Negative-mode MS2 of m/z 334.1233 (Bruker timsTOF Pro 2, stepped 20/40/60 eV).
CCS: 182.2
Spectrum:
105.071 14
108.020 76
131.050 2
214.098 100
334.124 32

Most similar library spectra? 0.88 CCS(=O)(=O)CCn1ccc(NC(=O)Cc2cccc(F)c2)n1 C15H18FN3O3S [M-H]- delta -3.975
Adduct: [M-H]-
Based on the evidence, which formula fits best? C16H21N3O3S
Assigned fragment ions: 214.098 C12H12N3O-; 108.020 C4H2N3O-; 105.071 C8H9-
Give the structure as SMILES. CCS(=O)(=O)CCn1cc(NC(=O)Cc2ccccc2C)cn1
Identify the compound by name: N-{1-[2-(ethanesulfonyl)ethyl]-1H-pyrazol-4-yl}-2-(2-methylphenyl)acetamide
